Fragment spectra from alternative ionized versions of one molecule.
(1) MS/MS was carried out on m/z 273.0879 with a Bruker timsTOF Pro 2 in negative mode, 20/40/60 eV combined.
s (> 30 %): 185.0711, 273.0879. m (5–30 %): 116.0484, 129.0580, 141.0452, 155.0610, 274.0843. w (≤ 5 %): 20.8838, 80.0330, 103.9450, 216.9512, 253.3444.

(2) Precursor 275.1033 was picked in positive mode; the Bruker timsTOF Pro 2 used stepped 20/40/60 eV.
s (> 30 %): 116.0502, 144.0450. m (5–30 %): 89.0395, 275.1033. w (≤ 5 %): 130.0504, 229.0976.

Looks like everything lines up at 274.0952 from 273.0879 as [M-H]-; 274.0960 from 275.1033 as [M+H]+ neutral.
formula	C14H14N2O4
fragments	from the [M+H]+ precursor, 144.0450 C9H6NO+, 116.0502 C8H6N+
smiles	O=C(O)C1CN(C(=O)c2ccc3[nH]ccc3c2)CCO1
